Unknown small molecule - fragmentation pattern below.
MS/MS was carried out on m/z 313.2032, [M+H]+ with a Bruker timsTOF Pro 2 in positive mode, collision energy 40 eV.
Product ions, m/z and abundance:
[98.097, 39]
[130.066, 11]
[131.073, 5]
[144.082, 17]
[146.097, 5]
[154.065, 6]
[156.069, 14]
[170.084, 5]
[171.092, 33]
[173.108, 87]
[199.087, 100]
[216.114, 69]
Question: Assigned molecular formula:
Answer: C18H24N4O
Question: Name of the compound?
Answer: 4-methyl-3-(1-methyl-1H-pyrazol-4-yl)-N-(4-methylpiperidin-4-yl)benzamide
Question: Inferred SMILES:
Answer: Cc1ccc(C(=O)NC2(C)CCNCC2)cc1-c1cnn(C)c1
